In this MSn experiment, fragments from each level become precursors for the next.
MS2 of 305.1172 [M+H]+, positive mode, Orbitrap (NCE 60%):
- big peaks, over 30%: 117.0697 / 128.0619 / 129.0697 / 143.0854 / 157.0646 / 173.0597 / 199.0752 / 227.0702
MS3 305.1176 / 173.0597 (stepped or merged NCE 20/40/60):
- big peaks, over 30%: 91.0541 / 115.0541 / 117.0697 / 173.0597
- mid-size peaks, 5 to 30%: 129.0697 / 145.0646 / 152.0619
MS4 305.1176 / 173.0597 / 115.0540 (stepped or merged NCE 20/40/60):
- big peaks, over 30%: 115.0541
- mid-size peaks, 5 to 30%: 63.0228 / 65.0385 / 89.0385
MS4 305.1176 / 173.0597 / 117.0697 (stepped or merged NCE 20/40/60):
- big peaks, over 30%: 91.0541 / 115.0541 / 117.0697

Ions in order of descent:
C20H17O3+, minus C9H8O gives C11H9O2+, minus C2H2O2 gives C9H7+
C20H17O3+, minus C9H8O gives C11H9O2+, minus C2O2 gives C9H9+
Assigned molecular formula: C20H16O3
Annotated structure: O=c1oc2c(c(O)c1Cc1ccccc1)-c1ccccc1CC2
